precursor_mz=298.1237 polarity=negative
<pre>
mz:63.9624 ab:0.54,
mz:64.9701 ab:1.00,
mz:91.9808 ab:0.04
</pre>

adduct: [M-H]-
neutral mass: 299.1304
formula: C13H21N3O3S
fragments: 91.9808 CH2NO2S-, 64.9701 HO2S-, 63.9624 O2S-
rdbe: 5
smiles: Cc1cc(C)c(NC(=O)CNS(=O)(=O)N(C)C)c(C)c1
instrument: Bruker timsTOF Pro 2
collision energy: 60 eV
ccs: 173.6
